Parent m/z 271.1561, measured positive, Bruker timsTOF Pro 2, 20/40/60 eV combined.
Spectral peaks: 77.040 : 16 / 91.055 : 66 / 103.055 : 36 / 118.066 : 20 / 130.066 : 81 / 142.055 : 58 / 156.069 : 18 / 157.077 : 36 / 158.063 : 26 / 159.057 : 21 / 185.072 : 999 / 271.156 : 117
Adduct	[M+H]+
Formula	C15H18N4O
Smiles	Cc1ccccc1-n1cc(C(=O)N2CCC(N)C2)cn1
Name	(3R)-1-[1-(2-methylphenyl)-1H-pyrazole-4-carbonyl]pyrrolidin-3-amine
